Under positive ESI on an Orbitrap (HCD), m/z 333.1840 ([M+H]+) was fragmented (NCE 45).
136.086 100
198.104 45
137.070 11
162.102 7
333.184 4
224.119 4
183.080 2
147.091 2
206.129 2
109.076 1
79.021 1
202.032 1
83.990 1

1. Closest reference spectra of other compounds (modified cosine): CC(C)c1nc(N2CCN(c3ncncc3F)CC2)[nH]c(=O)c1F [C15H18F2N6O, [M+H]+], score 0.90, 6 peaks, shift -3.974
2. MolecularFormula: C16H21FN6O
3. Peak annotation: 198.104 C9H13FN3O+, 137.070 C7H9N2O+, 136.086 C7H10N3+
4. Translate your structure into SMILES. n1c(C)ccnc1N1CCN(c2nc(C(C)C)c(F)c(=O)[nH]2)CC1
